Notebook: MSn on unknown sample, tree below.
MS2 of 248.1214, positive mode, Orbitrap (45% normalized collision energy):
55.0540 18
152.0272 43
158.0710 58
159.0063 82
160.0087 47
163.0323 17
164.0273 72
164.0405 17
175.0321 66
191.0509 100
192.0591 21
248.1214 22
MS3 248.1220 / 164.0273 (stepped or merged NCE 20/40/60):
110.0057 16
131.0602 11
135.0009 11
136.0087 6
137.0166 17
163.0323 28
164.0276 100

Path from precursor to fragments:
C13H18N3S+, minus C6H12 gives C7H6N3S+
Question: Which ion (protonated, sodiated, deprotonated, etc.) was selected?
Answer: [M+H-H2O]+
Question: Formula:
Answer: C13H19N3OS
Question: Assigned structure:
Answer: CC(C)(C)CC(O)CNc1ncnc2ccsc12
Question: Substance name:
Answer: 4,4-dimethyl-1-({thieno[3,2-d]pyrimidin-4-yl}amino)pentan-2-ol
